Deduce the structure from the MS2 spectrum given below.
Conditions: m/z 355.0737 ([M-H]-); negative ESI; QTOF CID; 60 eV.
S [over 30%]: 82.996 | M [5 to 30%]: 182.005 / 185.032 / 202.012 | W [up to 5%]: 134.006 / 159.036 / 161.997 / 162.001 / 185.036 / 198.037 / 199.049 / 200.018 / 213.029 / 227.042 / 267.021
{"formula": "C16H15F3N2O2S", "smiles": "N1(c2ccc(C(F)(F)F)cc2NC(=O)c2cccs2)CCOCC1"}
